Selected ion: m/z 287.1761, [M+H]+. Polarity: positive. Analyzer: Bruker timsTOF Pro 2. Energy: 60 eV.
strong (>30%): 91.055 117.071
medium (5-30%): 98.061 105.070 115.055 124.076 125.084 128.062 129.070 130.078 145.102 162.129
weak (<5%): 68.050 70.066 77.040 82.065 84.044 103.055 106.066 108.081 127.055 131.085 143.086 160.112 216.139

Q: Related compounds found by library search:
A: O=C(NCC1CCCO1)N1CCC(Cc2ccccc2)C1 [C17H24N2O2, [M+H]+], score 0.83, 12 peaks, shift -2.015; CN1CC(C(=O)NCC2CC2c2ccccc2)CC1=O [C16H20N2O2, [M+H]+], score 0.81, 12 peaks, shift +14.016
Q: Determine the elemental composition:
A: C17H22N2O2
Q: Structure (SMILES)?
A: CN1CC(C(=O)N2CCC(Cc3ccccc3)C2)CC1=O
